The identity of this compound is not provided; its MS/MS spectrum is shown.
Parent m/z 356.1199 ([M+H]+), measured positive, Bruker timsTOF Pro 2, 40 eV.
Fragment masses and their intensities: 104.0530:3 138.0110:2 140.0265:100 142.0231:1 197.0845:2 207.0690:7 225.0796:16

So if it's [M+H]+, the molecule itself is 356.1199 - 1.0073 = 355.1126 Da.
Elemental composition C16H22ClN3O2S (+1.4 ppm, RDBE 7), picked from 87 formulas within 10 ppm.
Taking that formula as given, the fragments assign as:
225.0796 C11H14ClN2O+, loss of C5H9NOS
207.0690 C11H12ClN2+, loss of C5H11NO2S
140.0265 C7H7ClN+, loss of C9H16N2O2S
104.0530 C4H10NS+, loss of C12H13ClN2O2
These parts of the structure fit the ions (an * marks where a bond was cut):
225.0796 *N(C)C1CCN(c2ccccc2Cl)C1=O
140.0265 *CN(*)c1ccccc1Cl
104.0530 *C(N)CCSC
Everything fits (2S)-2-amino-N-[1-(2-chlorophenyl)-2-oxopyrrolidin-3-yl]-N-methyl-4-(methylsulfanyl)butanamide, C16H22ClN3O2S, SMILES CSCCC(N)C(=O)N(C)C1CCN(c2ccccc2Cl)C1=O.
